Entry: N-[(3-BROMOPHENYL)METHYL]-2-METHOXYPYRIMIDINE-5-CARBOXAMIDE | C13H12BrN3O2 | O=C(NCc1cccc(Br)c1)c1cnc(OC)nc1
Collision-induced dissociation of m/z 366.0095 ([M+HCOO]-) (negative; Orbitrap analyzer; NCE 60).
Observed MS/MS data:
41.998, Intensität 20 <CNO->;
44.998, Intensität 148;
78.918, Intensität 860 <Br->;
94.017, Intensität 74 <C4H2N2O->;
95.024, Intensität 999 <C4H3N2O->;
109.040, Intensität 210 <C5H5N2O->;
153.030, Intensität 25
